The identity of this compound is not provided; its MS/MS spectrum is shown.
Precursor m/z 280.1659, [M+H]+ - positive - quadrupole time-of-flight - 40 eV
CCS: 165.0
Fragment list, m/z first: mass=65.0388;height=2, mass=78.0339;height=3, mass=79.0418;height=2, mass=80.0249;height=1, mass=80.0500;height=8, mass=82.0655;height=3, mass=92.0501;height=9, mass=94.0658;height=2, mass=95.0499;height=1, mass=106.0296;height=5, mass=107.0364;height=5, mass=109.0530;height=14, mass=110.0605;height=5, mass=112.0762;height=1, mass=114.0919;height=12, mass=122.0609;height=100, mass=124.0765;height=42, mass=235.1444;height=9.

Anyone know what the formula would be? C14H21N3O3. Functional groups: amide, methoxy, tertiary amine, pyridine, pyrrolidine. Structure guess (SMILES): COCC1(C(N)=O)CCCN1Cc1cncc(OC)c1.
